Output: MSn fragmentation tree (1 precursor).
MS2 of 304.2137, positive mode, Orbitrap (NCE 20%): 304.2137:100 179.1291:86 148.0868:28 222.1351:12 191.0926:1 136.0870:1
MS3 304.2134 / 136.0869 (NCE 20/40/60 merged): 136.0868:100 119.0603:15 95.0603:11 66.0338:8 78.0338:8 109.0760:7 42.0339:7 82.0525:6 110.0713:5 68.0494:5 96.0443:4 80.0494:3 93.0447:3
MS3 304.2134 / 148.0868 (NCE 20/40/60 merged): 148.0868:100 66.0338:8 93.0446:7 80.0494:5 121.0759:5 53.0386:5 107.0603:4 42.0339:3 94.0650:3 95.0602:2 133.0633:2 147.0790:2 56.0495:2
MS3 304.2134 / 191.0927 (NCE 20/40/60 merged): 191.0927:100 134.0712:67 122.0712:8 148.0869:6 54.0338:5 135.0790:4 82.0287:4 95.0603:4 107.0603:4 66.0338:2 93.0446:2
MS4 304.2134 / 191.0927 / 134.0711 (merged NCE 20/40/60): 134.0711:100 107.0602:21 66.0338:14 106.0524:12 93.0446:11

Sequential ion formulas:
C16H26N5O+, minus C9H16N2O gives C7H10N3+
C16H26N5O+, minus C8H16N2O gives C8H10N3+
C16H26N5O+, minus C7H15N gives C9H11N4O+, minus C2H3NO gives C7H8N3+
Ion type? [M+H]+
Neutral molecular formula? C16H25N5O
Structure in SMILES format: Cc1ccc(N2CC(N(C)C(=O)NC3CCCCC3)C2)nn1
